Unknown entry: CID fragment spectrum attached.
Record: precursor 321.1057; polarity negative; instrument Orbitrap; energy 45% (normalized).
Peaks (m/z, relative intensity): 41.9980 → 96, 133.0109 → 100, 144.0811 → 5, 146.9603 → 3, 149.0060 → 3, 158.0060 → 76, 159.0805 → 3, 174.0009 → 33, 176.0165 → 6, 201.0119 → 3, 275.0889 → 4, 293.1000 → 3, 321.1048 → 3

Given [M-H]-, one obtains M = 321.1057 + 1.0073 = 322.1130 Da.
Accurate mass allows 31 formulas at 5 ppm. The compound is C19H18N2OS (-3.1 ppm, 12 rings plus double bonds).
Fragment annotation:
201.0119 C10H5N2OS-, loss of C9H12
176.0165 C9H6NOS-, loss of C10H11N
174.0009 C9H4NOS-, loss of C10H13N
158.0060 C9H4NS-, loss of C10H13NO
144.0811 C10H10N-, loss of C9H7NOS
133.0109 C8H5S-, loss of C11H12N2O
41.9980 CNO-, loss of C18H17NS; cyanate
Interpreted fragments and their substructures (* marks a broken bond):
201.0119 *C=NNC(=O)c1csc2ccccc12
176.0165 *NC(=O)c1csc2ccccc12
174.0009 *NC(=O)c1csc2ccccc12
144.0811 *N=Cc1c(C)cc(C)cc1C
Hence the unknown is Cc1cc(C)c(C=NNC(=O)c2csc3ccccc23)c(C)c1, corresponding to C19H18N2OS.
